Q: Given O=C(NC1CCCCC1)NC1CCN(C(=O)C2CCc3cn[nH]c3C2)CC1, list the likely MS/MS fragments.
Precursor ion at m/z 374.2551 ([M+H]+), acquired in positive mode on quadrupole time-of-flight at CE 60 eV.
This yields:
intense (over 30%)	121.0765 [C7H9N2+]
moderate (5 to 30%)	84.0812 [C5H10N+],94.0658 [C6H8N+],149.0716 [C8H9N2O+]
faint (up to 5%)	77.0391,80.0498 [C5H6N+],81.0450 [C4H5N2+],83.0858 [C6H11+],101.1078 [C5H13N2+],104.0495 [C7H6N+],127.0873 [C6H11N2O+]
